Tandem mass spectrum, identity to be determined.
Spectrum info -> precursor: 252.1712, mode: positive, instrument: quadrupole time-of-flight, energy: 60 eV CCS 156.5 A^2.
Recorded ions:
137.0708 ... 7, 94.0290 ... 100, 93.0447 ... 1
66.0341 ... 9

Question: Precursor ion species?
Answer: [M+H]+
Question: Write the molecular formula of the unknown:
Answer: C13H21N3O2
Question: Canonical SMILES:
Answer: CC1(C)COCCN1CCNC(=O)c1ccc[nH]1
